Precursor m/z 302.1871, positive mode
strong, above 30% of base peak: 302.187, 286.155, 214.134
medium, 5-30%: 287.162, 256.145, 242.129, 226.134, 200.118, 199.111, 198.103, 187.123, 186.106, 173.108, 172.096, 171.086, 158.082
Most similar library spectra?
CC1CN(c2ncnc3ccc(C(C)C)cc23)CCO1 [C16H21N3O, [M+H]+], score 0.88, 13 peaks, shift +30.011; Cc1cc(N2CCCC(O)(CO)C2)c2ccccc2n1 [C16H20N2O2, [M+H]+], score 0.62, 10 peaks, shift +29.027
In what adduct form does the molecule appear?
[M+H]+
Which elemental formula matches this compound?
C17H23N3O2
Exercise: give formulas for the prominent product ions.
287.162 C16H21N3O2+, 286.155 C16H20N3O2+, 242.129 C14H16N3O+, 226.134 C14H16N3+, 214.134 C13H16N3+, 200.118 C12H14N3+, 198.103 C12H12N3+, 173.108 C11H13N2+
Structure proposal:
COCC1CN(c2ncnc3ccc(C(C)C)cc23)CCO1
MS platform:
Bruker timsTOF Pro 2
CE:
40 eV
CCS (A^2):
171.3
